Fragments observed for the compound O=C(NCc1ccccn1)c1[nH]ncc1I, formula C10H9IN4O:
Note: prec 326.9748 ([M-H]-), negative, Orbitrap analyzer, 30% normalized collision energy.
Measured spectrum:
192.9258 : 100% C3H2IN2-
126.9043 : 16% I-
326.9738 : 12% C10H8IN4O-
65.0139 : 6% C3HN2-
165.9150 : 5%
